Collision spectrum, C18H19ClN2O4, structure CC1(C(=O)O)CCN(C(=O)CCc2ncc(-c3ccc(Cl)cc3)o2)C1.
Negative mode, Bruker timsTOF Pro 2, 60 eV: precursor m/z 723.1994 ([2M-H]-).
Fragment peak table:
msms:
  98.0594: 3  # C5H8NO-
  128.0719: 100  # C6H10NO2-
  150.0927: 7  # C9H12NO-
  206.0381: 12  # C11H9ClNO-
  249.0442: 60  # C12H10ClN2O2-
  361.0961: 85  # C18H18ClN2O4-
